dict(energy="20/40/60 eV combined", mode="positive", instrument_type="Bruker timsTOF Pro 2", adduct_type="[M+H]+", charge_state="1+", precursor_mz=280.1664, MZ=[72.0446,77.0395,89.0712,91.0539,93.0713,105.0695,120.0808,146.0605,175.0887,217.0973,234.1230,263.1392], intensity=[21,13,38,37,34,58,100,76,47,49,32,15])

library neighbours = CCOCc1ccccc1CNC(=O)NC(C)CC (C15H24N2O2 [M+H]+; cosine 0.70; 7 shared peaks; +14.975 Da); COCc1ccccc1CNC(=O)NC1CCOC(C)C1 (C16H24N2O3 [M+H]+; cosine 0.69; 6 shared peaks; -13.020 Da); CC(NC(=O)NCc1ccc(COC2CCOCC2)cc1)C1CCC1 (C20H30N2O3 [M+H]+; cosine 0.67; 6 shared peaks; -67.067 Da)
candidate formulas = C11H22FN3O4 (-1.1 ppm), C14H21N3O3 (+3.0 ppm), C12H23F2N3S (+3.8 ppm), C11H25N3O3S (-9.1 ppm); 12 CHNOPSFCl formulas within 10 ppm
formula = C14H21N3O3
precursor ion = C14H22N3O3+
rdbe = 6
smiles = CCOCc1ccccc1CNC(=O)NCCC(N)=O
